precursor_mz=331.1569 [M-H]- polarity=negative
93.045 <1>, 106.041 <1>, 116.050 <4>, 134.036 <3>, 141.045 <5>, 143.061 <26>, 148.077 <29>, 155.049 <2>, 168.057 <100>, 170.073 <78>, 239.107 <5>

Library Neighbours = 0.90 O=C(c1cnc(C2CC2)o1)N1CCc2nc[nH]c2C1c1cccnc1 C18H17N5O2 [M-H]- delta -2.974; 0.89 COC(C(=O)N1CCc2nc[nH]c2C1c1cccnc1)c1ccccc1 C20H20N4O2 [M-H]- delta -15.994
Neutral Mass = 332.1637
Formula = C20H20N4O
Fragments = 170.073 C10H8N3-; 168.057 C10H6N3-; 148.077 C9H10NO-
Smiles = c1ncccc1C1c2[nH]cnc2CCN1C(=O)c1cc(C)cc(C)c1
Instrument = Bruker timsTOF Pro 2
Collision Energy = 40 eV
Ccs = 185.5
